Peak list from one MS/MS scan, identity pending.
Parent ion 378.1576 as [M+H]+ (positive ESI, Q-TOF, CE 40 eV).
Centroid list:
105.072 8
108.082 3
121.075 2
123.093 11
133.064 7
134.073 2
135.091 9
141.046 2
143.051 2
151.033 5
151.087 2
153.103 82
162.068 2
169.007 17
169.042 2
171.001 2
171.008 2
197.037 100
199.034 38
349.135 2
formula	C19H24ClN3O3
smiles	C1CCOc2c(Cl)cc(CNCC3CCOC3c3cnn(C)c3)cc2O1
